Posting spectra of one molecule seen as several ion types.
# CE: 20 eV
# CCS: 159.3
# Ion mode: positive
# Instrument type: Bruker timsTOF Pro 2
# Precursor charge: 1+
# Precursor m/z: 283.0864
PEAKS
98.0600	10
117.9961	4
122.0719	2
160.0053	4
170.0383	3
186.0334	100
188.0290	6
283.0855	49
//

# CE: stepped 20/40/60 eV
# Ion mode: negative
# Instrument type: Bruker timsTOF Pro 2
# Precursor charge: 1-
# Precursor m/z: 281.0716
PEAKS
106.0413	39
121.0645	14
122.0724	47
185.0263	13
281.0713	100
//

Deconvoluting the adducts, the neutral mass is 282.0791 from 283.0864 as [M+H]+, 282.0789 from 281.0716 as [M-H]-.
FORMULA: C11H14N4O3S
FRAGMENTS: from the [M-H]- precursor, 122.0724 C6H8N3-, 106.0413 C5H4N3-
SMILES: c1(C)onc(C)c1S(=O)(=O)Nc1nc(C)cc(C)n1
